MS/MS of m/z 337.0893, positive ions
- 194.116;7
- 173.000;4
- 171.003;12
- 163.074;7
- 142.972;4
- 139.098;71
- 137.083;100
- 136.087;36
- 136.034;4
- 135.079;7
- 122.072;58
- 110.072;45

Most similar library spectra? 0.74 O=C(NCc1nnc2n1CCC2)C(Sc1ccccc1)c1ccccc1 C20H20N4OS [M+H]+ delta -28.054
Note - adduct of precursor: [M+H]+
If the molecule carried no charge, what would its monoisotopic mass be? 336.0812
Formula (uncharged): C15H17ClN4OS
What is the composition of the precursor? C15H18ClN4OS+
Interpreted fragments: 139.098 C6H11N4+, 137.083 C6H9N4+, 122.072 C6H8N3+
Determine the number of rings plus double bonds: 9
Notes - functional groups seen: amide; thioether; benzene ring; aryl chloride
Structure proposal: CC(Sc1ccc(Cl)cc1)C(=O)NCc1nnc2n1CCC2
Instrument: Bruker timsTOF Pro 2
Which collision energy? 40 eV
CCS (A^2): 168.3
